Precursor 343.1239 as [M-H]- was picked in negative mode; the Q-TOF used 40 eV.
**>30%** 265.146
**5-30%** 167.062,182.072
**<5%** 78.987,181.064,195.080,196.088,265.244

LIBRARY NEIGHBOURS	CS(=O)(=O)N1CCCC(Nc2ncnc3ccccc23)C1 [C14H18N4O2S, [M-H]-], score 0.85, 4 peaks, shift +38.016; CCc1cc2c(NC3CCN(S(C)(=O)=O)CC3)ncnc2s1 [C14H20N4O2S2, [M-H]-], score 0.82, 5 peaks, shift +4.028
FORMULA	C17H20N4O2S
SMILES	Cc1cccc2c(NC3CCCN(S(C)(=O)=O)C3)c(C#N)cnc12
NAME	4-[(1-methanesulfonylpiperidin-3-yl)amino]-8-methylquinoline-3-carbonitrile
